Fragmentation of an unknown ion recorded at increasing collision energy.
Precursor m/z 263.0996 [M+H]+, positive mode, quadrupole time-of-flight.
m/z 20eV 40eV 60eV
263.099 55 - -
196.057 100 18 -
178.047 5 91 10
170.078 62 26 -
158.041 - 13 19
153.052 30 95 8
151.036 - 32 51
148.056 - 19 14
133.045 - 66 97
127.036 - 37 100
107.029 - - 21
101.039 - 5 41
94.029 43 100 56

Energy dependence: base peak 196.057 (C10H8F2NO+) at low CE -> 127.036 (C7H5F2+) at high CE.
fragments	196.057 C10H8F2NO+, 178.047 C10H6F2N+, 170.078 C9H10F2N+, 158.041 C10H5FN+, 153.052 C9H7F2+, 151.036 C9H5F2+, 148.056 C9H7FN+, 127.036 C7H5F2+
formula	C14H12F2N2O
smiles	O=C(c1ccc[nH]1)N1CCc2c(F)ccc(F)c2C1
name	5,8-difluoro-2-(1H-pyrrole-2-carbonyl)-1,2,3,4-tetrahydroisoquinoline
